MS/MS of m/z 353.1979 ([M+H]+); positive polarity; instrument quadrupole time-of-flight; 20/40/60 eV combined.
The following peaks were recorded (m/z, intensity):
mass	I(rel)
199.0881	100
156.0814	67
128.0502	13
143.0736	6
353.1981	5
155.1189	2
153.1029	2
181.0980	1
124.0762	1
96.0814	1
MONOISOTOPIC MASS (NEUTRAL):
352.1899
Formula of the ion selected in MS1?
C20H25N4O2+
Note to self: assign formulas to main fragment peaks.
199.0881 C12H11N2O+; 156.0814 C11H10N+; 143.0736 C10H9N+; 128.0502 C9H6N+
Assignment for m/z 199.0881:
C12H11N2O+
m/z 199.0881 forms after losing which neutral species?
C8H14N2O
Formula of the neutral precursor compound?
C20H24N4O2
RDB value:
11
Which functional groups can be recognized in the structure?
lactam; urea; benzene ring; pyridine; piperidine
Elucidated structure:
CN1CC2C(CCCN2C(=O)NCCc2ccc3ccccc3n2)C1=O
Chemical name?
(4aR,7aS)-6-methyl-5-oxo-N-[2-(quinolin-2-yl)ethyl]-octahydro-1H-pyrrolo[3,4-b]pyridine-1-carboxamide
